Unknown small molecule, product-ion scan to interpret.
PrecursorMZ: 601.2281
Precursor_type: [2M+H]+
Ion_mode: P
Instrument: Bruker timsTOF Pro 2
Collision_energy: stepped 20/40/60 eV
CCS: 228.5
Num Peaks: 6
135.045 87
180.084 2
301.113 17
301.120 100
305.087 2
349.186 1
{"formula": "C16H16N2O4", "groups": "phenol, urea, benzene ring", "smiles": "O=C(NCc1cccc(O)c1)NCc1ccc2c(c1)OCO2"}
